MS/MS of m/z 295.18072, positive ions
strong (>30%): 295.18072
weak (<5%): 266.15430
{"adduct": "[M+H]+", "neutral_mass": "294.1732", "formula": "C19H22N2O", "precursor_ion": "C19H23N2O+", "rdbe": "10", "class": "Alkaloids and derivatives > Eburnan-type alkaloids", "np_class": "Alkaloids; Tryptophan alkaloids", "smiles": "c12c3n(c4ccccc14)C(=O)CC1(CC)CCCN(CC2)C31", "name": "eburnamonine", "instrument": "Orbitrap ID-X", "collision_energy": "NCE 20%"}
